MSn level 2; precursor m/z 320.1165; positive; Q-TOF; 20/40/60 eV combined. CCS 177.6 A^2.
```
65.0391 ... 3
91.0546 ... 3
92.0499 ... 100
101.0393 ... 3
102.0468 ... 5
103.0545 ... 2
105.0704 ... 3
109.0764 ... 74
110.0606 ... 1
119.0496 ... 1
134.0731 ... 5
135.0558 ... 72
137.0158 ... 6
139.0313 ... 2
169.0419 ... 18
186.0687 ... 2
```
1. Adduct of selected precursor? [M+H]+
2. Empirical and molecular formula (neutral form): C16H18ClN3O2
3. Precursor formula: C16H19ClN3O2+
4. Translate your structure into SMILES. COCC(NC(=O)NCc1ccccn1)c1ccc(Cl)cc1
